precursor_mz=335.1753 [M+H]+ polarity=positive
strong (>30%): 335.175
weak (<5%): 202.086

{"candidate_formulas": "C21H22N2O2 (-0.3 ppm), C13H24ClFN6O (-1.2 ppm), C15H28Cl2N4 (-3.2 ppm); 20 CHNOPSFCl formulas within 5 ppm", "formula": "C21H22N2O2", "smiles": "c1ccc(CC2COC(CC3=NC(Cc4ccccc4)CO3)=N2)cc1", "instrument": "Orbitrap ID-X", "collision_energy": "NCE 20%"}
